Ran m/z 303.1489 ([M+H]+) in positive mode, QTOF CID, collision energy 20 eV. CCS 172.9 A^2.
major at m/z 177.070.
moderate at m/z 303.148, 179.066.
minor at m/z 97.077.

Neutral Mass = 302.1413
Candidate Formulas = C20H18N2O (-1.0 ppm), C12H22N4O3S (+1.2 ppm), C14H23ClF4 (-2.7 ppm), C13H23N2O4P (+6.9 ppm), C10H19FN8S (-7.0 ppm); 31 CHNOPSFCl formulas within 10 ppm
Formula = C12H22N4O3S
Smiles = CC(C)(C)c1nc(CN2CCN(S(C)(=O)=O)CC2)no1
